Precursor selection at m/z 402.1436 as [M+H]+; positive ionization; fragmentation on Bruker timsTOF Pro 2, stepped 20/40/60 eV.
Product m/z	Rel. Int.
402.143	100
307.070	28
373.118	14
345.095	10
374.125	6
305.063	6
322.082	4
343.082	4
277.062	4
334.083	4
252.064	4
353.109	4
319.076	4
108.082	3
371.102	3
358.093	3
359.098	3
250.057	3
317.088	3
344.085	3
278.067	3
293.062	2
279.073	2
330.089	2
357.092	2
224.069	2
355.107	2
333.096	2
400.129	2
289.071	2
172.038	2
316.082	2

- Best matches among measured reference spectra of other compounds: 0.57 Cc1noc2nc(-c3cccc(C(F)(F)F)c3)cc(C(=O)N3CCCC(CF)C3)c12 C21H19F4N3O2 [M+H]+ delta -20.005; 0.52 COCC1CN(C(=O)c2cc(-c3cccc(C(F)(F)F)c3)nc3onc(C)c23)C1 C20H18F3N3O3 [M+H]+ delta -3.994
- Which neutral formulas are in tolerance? C23H22ClF2NO (+1.3 ppm), C20H23ClF3NO2 (-1.5 ppm), C21H18F3N3O2 (+3.0 ppm), C24H17F2N3O (+5.9 ppm); 139 CHNOPSFCl formulas within 10 ppm
- Formula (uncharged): C21H18F3N3O2
- Identify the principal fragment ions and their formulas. 373.118 C20H16F3N2O2+; 371.102 C20H14F3N2O2+; 358.093 C19H13F3N2O2+; 353.109 C20H15F2N2O2+; 307.070 C15H10F3N2O2+
- Structure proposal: Cc1noc2nc(-c3cccc(C(F)(F)F)c3)cc(C(=O)N3CCCC4CC43)c12
